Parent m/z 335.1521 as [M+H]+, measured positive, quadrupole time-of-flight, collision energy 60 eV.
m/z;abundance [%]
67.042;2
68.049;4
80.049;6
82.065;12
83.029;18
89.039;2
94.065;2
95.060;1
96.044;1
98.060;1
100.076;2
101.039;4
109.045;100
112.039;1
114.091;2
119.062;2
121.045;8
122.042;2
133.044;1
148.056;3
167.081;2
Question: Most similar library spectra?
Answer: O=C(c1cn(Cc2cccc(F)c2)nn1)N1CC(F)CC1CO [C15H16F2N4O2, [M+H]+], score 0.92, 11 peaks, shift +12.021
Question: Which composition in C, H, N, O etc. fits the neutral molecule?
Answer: C16H19FN4O3
Question: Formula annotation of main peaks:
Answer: 109.045 C7H6F+, 82.065 C5H8N+, 80.049 C5H6N+, 68.049 C4H6N+
Question: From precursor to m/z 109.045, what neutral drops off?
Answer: C9H14N4O3
Question: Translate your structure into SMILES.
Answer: COC1CC(CO)N(C(=O)c2cn(Cc3cccc(F)c3)nn2)C1
Question: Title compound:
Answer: [(2S,4S)-1-{1-[(3-fluorophenyl)methyl]-1H-1,2,3-triazole-4-carbonyl}-4-methoxypyrrolidin-2-yl]methanol
